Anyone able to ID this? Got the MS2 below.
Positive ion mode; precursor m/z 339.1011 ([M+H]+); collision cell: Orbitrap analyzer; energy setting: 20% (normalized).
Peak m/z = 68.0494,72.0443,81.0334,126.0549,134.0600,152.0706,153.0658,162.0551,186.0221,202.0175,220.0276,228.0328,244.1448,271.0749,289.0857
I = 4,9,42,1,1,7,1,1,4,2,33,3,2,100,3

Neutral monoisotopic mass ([M+H]+): 339.1011 - 1.0073 = 338.0938 Da
Elemental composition C15H18N2O5S (+0.5 ppm, RDBE 8), picked from 52 formulas within 5 ppm.
Fragments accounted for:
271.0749 C11H15N2O4S+, loss of C4H4O
186.0221 C7H8NO3S+, loss of C8H11NO2
81.0334 C5H5O+, loss of C10H14N2O4S
72.0443 C3H6NO+, loss of C12H13NO4S
68.0494 C4H6N+, loss of C11H13NO5S
Bond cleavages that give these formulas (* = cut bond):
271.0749 *CN(C1CC1)S(=O)(=O)c1ccc(C(=O)N(C)C)o1
186.0221 *c1ccc(S(=O)(=O)N(*)C2CC2)o1
81.0334 *Cc1ccco1
72.0443 *C(=O)N(C)C
The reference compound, CN(C)C(=O)c1ccc(S(=O)(=O)N(Cc2ccco2)C2CC2)o1, has the formula C15H18N2O5S.
